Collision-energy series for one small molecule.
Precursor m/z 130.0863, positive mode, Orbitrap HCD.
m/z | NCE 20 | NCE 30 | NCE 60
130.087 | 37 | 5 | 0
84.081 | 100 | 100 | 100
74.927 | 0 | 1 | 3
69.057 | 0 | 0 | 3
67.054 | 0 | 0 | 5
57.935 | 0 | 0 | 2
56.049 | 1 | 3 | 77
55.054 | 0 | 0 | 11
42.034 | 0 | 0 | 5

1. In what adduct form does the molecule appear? [M+H]+
2. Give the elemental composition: C6H11NO2
3. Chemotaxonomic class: Organic acids and derivatives > Carboxylic acids and derivatives > Amino acids, peptides, and analogues
4. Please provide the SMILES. O=C(O)C1CCCCN1
5. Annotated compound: pipecolate
6. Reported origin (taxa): Phaseolus vulgaris, Lunaria annua and 3 more
